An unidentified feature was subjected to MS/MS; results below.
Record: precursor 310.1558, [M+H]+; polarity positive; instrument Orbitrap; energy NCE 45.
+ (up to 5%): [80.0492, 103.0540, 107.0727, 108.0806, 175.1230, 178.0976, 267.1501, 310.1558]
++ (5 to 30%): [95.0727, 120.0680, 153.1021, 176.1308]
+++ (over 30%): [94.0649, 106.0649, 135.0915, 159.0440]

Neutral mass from [M+H]+: 310.1558 - 1.0073 = 309.1485 Da.
Exam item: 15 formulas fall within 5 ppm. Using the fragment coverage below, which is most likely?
C15H20FN3O3 -1.1 ppm, 100%
C18H19N3O2 +2.6 ppm, 100%
C8H20FN9OS -3.3 ppm, 99%
Equal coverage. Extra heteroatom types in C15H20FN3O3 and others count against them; C18H19N3O2 stands (+2.6 ppm, RDBE 11).
Interpretation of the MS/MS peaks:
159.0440 C10H7O2+, loss of C8H13N3
135.0915 C8H11N2+, loss of C10H9NO2
120.0680 C7H8N2+, loss of C11H12NO2
106.0649 C7H8N+, loss of C11H12N2O2
94.0649 C6H8N+, loss of C12H12N2O2
The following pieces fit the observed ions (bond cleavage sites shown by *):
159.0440 *C(=O)c1oc2ccccc2c1C
135.0915 *Cc1cccc(N(C)C)n1
120.0680 *c1cccc(N(C)C)n1
94.0649 *Cc1cccc(*)n1
So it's Cc1c(C(=O)NCc2cccc(N(C)C)n2)oc2ccccc12, which fits C18H19N3O2.
